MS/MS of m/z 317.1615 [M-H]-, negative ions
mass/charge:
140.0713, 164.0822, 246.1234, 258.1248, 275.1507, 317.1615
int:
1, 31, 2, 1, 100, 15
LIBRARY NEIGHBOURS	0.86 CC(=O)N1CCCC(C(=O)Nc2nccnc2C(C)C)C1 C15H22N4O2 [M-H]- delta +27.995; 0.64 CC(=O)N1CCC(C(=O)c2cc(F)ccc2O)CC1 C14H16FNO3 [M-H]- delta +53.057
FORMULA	C16H22N4O3
FRAGMENTS	275.1507 C14H19N4O2-, 164.0822 C8H10N3O-
RDBE	8
SMILES	CC(=O)N1CCCC(C(=O)Nc2cc(C(=O)N(C)C)ccn2)C1
INSTRUMENT	Orbitrap ID-X
COLLISION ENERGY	30% (normalized)
